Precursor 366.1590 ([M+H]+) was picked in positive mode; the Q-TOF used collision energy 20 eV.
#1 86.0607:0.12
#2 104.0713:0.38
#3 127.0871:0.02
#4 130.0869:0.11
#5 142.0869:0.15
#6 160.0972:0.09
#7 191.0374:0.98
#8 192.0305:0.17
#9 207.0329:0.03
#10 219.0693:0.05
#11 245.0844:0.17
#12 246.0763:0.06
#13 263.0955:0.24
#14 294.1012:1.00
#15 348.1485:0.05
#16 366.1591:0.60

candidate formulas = C15H27NO7S (+2.5 ppm), C18H24ClN3O3 (+3.0 ppm), C22H24NO2P (-7.5 ppm); 70 CHNOPSFCl formulas within 10 ppm
formula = C18H24ClN3O3
smiles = CN(C)C(=O)COCC1CN(c2c(Cl)cccc2C#N)CC(C)(C)O1
